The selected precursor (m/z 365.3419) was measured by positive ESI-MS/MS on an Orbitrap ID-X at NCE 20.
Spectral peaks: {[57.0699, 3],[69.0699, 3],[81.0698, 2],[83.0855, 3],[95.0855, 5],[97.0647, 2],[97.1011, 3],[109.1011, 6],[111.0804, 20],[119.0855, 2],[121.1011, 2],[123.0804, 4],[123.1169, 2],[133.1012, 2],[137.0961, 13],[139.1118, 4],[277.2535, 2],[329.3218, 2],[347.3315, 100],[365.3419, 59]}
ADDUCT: [M+H]+
PRECURSOR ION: C24H45O2+
DIAGNOSTIC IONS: 69.0699 = prenyl cation; 57.0699 = butyl cation
FORMULA: C24H44O2
RDBE: 3
SMILES: CC1=C(CCCCCCCCCCCCCCCO)C(C)(C)CCC1=O
NAME: tCFA15
